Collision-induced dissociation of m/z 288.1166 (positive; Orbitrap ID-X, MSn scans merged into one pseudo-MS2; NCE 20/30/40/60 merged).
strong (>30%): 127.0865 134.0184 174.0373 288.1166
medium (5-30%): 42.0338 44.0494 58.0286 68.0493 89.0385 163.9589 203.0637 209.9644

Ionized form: [M+H]+
Which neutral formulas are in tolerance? C9H16F3N3O4 (+0.1 ppm), C15H17N3OS (+0.3 ppm), C7H19ClFN7S (-0.7 ppm), C11H20ClF2NO3 (-2.3 ppm), C13H19FNO3P (+2.3 ppm); 13 CHNOPSFCl formulas within 5 ppm
Which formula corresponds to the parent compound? C15H17N3OS
Functional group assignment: amide; tertiary amine; benzene ring; thiazole
Annotation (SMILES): CNC(=O)C1CN(Cc2nc(-c3ccccc3)cs2)C1
